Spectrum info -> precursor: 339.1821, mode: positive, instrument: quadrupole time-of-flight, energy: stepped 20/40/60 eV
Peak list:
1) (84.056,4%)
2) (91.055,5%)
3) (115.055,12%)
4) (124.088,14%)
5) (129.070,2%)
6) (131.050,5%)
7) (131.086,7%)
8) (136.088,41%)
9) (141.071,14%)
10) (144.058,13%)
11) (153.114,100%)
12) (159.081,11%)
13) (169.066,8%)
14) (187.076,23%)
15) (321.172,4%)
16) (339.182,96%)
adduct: [M+H]+
precursor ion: C19H23N4O2+
formula: C19H22N4O2
rdbe: 11
groups: amide; benzene ring
smiles: Cc1nnc(CNC(=O)C2CC23CCOc2ccccc23)n1C1CC1
